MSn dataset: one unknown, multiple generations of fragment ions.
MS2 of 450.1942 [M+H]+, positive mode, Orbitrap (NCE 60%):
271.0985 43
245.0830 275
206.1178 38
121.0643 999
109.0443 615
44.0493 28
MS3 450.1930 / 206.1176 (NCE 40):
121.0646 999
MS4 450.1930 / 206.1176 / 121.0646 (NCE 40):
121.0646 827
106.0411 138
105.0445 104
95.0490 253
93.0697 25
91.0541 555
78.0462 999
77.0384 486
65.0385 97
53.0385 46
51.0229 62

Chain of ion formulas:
C24H25FN5O3+, minus C12H9FN4O gives C12H16NO2+, minus C4H7NO gives C8H9O+
1. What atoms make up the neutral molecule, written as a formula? C24H24FN5O3
2. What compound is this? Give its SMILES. COc1ccc(CCC(=O)NCCn2ncc3c(=O)n(Cc4ccccc4F)cnc32)cc1
